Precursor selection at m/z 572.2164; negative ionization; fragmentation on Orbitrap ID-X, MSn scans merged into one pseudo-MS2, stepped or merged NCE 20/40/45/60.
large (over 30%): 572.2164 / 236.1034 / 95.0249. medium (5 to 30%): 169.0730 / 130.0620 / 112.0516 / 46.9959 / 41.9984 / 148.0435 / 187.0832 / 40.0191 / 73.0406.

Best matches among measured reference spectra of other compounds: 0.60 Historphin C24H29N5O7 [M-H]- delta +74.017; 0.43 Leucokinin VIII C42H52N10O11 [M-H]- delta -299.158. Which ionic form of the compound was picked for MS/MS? [M-H]-. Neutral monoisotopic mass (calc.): 573.2257. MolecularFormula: C27H35N5O7S. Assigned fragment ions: 236.1034 C11H14N3O3-; 169.0730 C6H9N4O2-; 95.0249 C4H3N2O-. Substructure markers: 41.9984 = cyanate. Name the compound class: Carboxylic acids and derivatives / Amino acids, peptides, and analogues. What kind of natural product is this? Amino acids and Peptides; Small peptides; Tripeptides. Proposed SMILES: OC(=O)C(CCSC)NC(=O)C(Cc1ccccc1)NC(=O)CNC(=O)CNC(=O)C(N)Cc1ccc(O)cc1. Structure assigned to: MET-enkephalin. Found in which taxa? Mytilus edulis.
